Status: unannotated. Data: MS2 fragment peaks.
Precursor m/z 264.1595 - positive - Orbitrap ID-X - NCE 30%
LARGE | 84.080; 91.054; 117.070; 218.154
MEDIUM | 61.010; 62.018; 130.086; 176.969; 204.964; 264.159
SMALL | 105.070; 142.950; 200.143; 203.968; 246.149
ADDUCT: [M+H]+
NEUTRAL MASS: 263.1521
PRECURSOR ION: C15H22NO3+
FRAGMENTS: 218.154 C14H20NO+; 117.070 C9H9+; 91.054 C7H7+
DIAGNOSTIC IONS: 91.054 = benzyl/tropylium
FORMULA: C15H21NO3
GROUPS: carboxylic acid, alcohol, secondary amine, benzene ring
SMILES: O=C(O)C1(NC(CO)Cc2ccccc2)CCCC1
